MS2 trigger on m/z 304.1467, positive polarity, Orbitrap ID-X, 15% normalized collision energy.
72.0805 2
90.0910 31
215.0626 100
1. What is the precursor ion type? [M+H]+
2. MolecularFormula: C18H22ClNO
3. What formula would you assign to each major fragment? 215.0626 C14H12Cl+; 90.0910 C4H12NO+
4. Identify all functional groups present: tertiary amine, benzene ring, aryl chloride
5. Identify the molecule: Chlorphenoxamine
6. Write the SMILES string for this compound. CN(C)CCOC(C)(c1ccccc1)c1ccc(Cl)cc1
